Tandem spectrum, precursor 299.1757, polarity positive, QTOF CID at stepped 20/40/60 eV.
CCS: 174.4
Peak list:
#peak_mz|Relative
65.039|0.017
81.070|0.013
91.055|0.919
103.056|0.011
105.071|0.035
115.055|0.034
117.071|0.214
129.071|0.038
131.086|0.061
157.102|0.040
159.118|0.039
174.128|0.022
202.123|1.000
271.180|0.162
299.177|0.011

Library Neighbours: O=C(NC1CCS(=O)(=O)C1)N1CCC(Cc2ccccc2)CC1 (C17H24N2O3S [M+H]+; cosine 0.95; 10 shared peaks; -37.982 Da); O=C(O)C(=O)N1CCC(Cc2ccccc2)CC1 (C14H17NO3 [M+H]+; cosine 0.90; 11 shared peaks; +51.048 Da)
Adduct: [M+H-NH3]+
Candidate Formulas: C18H25N3O2 (+0.9 ppm), C11H25N9S (-1.2 ppm), C13H28F3N3S (-2.0 ppm), C15H29ClF3N (+2.9 ppm), C16H24F3N3 (+8.7 ppm); 18 CHNOPSFCl formulas within 10 ppm
Formula: C18H25N3O2
Neutral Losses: CO (carbon monoxide) to 271.180
Diagnostic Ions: 91.055 = benzyl/tropylium
Smiles: c1ccc(CC2CCN(C(=O)N3CCCC3C(N)=O)CC2)cc1
